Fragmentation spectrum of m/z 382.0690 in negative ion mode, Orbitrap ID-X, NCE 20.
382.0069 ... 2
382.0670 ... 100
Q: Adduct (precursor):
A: [M-H]-
Q: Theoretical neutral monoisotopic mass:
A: 383.0762
Q: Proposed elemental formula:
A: C19H17N3O2S2
